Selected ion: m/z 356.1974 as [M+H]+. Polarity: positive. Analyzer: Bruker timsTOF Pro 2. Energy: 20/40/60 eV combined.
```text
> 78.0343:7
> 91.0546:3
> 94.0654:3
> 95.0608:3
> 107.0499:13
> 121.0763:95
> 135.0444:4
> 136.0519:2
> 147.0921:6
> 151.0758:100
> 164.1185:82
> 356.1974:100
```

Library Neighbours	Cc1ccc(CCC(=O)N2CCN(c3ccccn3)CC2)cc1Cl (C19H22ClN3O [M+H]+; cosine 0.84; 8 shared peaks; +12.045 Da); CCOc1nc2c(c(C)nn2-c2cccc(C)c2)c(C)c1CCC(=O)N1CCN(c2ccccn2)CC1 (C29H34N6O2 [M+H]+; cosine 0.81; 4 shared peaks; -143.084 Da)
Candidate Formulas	C12H27ClFN7O2 (+0.7 ppm), C20H25N3O3 (+1.5 ppm), C14H26N7O2P (+4.4 ppm), C16H21N9O (+9.1 ppm); 45 CHNOPSFCl formulas within 10 ppm
Formula	C20H25N3O3
Fragments	164.1185 C9H14N3+; 151.0758 C9H11O2+; 147.0921 C9H11N2+; 135.0444 C8H7O2+; 121.0763 C7H9N2+; 107.0499 C7H7O+; 95.0608 C5H7N2+; 78.0343 C5H4N+
Smiles	c1(N2CCN(C(=O)CCc3ccc(OC)c(OC)c3)CC2)ccccn1
